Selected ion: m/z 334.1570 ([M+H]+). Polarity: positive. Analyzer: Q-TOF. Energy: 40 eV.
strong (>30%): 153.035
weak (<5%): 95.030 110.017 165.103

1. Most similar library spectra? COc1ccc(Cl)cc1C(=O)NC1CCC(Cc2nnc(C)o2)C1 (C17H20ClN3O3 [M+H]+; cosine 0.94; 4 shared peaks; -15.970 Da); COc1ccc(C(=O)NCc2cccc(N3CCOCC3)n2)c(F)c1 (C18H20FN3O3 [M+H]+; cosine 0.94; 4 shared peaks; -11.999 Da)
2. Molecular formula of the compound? C17H20FN3O3
3. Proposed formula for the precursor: C17H21FN3O3+
4. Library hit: 2-fluoro-4-methoxy-N-[(1S,3R)-3-[(5-methyl-1,3,4-oxadiazol-2-yl)methyl]cyclopentyl]benzamide
5. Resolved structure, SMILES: COc1ccc(C(=O)NC2CCC(Cc3nnc(C)o3)C2)c(F)c1
